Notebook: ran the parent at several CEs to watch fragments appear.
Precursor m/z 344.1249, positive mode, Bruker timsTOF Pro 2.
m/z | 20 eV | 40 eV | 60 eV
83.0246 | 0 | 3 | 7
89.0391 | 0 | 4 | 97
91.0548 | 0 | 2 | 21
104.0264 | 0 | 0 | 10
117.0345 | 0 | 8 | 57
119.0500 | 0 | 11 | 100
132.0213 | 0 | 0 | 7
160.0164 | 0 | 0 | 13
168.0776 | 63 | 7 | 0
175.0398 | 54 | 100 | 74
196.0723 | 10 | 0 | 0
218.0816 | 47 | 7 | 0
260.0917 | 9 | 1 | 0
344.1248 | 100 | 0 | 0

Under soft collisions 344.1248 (C17H18N3O5+) leads; under hard collisions 119.0500 (C8H7O+) leads.
{"adduct": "[M+H]+", "fragments": "218.0816 C12H12NO3+, 196.0723 C8H10N3O3+, 175.0398 C10H7O3+, 168.0776 C7H10N3O2+, 119.0500 C8H7O+, 117.0345 C8H5O+, 91.0548 C7H7+, 89.0391 C7H5+", "formula": "C17H17N3O5", "smiles": "c1(OC)cccc2cc(C(=O)N3CCOC(c4nnc(C)o4)C3)oc12", "name": "4-(7-methoxy-1-benzofuran-2-carbonyl)-2-(5-methyl-1,3,4-oxadiazol-2-yl)morpholine"}
